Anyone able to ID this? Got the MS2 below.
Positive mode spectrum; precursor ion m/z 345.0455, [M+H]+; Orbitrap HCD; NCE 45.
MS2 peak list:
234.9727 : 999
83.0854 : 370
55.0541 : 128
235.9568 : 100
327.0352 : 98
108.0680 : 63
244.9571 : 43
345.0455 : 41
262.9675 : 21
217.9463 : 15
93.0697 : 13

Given [M+H]+, one obtains M = 345.0455 - 1.0073 = 344.0382 Da.
The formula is C13H17IN2O (-1.0 ppm, RDBE 6).
Main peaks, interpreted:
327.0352 C13H16IN2+, loss of water (H2O)
234.9727 C6H8IN2+, loss of C7H10O
108.0680 C6H8N2+, loss of C7H10IO
83.0854 C6H11+, loss of C7H7IN2O
55.0541 C4H7+, loss of C9H11IN2O
Bond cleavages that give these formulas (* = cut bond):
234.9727 *Nc1ccc(I)c(C)n1
108.0680 *Nc1ccc(*)c(C)n1
83.0854 *C1CCCCC1
Answer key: N-(5-iodo-6-methylpyridin-2-yl)cyclohexanecarboxamide (C13H17IN2O); SMILES Cc1nc(NC(=O)C2CCCCC2)ccc1I
